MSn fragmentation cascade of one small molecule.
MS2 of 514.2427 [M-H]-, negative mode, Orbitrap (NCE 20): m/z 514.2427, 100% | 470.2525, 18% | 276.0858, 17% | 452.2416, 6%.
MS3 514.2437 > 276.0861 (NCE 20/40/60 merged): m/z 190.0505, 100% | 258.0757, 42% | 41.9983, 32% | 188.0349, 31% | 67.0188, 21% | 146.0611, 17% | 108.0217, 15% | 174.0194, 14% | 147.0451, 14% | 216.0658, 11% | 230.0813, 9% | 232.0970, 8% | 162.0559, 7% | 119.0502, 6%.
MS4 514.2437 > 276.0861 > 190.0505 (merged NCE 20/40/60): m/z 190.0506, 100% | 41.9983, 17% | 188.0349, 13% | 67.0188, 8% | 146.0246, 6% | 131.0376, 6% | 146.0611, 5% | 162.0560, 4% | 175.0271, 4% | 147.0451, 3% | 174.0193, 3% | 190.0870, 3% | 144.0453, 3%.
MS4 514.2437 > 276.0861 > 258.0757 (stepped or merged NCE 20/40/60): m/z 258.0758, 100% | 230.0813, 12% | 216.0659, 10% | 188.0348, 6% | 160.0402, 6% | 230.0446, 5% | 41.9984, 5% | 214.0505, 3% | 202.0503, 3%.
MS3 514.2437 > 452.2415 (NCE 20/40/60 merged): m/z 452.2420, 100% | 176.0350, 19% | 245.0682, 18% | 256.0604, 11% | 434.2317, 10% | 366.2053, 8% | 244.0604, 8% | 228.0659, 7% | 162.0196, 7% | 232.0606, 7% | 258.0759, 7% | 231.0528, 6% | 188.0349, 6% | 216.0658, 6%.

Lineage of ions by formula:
C28H36NO8- -(C14H22O3)-> C14H14NO5- -(C4H6O2)-> C10H8NO3-
C28H36NO8- -(C14H22O3)-> C14H14NO5- -(H2O)-> C14H12NO4-
- What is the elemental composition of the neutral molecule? C28H37NO8
- Give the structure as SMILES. CC(C)=CCCC(C)=CCCC1(C)Oc2c(c(O)cc3c2CN(C(CCC(=O)O)C(=O)O)C3=O)CC1O
